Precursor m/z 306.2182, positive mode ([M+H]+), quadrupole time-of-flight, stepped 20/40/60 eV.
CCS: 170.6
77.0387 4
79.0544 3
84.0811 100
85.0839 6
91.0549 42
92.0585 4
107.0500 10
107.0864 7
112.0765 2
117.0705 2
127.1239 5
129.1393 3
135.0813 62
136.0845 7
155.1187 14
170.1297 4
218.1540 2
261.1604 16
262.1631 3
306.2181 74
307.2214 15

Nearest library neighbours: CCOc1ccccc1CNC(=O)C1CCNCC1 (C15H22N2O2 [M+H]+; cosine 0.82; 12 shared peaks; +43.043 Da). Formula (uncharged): C17H27N3O2. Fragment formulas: 261.1604 C15H21N2O2+; 155.1187 C8H15N2O+; 135.0813 C9H11O+; 91.0549 C7H7+; 84.0811 C5H10N+. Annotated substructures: tertiary amine, urea, benzene ring, piperidine. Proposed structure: CCOc1ccccc1CNC(=O)N1CCCC(N(C)C)C1.
